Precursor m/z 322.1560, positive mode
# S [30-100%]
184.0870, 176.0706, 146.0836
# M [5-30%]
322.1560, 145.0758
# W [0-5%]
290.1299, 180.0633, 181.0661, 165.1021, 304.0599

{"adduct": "[M+H]+", "candidate_formulas": "C12H19N9S (+1.0 ppm), C10H21FN7O2P (+2.8 ppm), C19H19N3O2 (+3.1 ppm); 18 CHNOPSFCl formulas within 5 ppm", "formula": "C19H19N3O2", "fragments": "290.1299 C18H16N3O+, 184.0870 C11H10N3+, 176.0706 C10H10NO2+, 146.0836 C9H10N2+, 145.0758 C9H9N2+", "smiles": "COc1ccc(C(C#N)N2CCC(c3ccccc3)=N2)cc1OC", "instrument": "Orbitrap ID-X", "collision_energy": "NCE 15"}
